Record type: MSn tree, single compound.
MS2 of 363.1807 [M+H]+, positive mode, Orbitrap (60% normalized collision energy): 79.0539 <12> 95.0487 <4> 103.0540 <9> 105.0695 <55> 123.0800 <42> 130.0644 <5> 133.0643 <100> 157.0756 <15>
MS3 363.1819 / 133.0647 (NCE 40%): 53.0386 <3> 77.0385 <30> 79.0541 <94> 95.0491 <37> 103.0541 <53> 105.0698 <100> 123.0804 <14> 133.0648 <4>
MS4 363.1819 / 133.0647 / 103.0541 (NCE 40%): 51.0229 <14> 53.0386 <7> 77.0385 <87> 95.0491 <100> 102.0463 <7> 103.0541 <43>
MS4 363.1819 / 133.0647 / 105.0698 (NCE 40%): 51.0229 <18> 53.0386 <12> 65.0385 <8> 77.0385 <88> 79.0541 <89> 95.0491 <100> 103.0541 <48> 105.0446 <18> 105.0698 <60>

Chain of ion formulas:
C21H23N4O2+, minus C12H14N4O gives C9H9O+, minus CH2O gives C8H7+
C21H23N4O2+, minus C12H14N4O gives C9H9O+, minus CO gives C8H9+
1. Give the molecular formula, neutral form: C21H22N4O2
2. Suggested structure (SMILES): c1cncn1-c1ccccc1CNC(=O)CNC(=O)c1cc(C)cc(C)c1
